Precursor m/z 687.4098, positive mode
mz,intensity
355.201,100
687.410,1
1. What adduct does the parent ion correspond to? [2M+Na]+
2. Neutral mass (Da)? 332.2100
3. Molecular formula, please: C19H28N2O3
4. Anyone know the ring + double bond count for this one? 7
5. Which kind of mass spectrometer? Bruker timsTOF Pro 2
6. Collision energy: 20 eV
7. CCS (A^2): 267.1
